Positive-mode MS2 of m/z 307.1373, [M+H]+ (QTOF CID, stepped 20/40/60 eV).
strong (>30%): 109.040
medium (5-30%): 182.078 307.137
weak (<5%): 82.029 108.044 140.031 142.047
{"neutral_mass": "306.1292", "candidate_formulas": "C7H18ClF3N8 (+1.7 ppm), C15H16F2N4O (+2.6 ppm), C18H15FN4 (+6.4 ppm), C11H23N4O2PS (+6.8 ppm), C11H22ClF3N2O2 (-7.1 ppm); 33 CHNOPSFCl formulas within 10 ppm", "formula": "C15H16F2N4O", "groups": "amide, aniline nitrogen, benzene ring, pyrrolidine, pyrazole, aryl fluoride", "smiles": "Cn1cc(C(=O)NC2CCN(c3c(F)cccc3F)C2)cn1"}
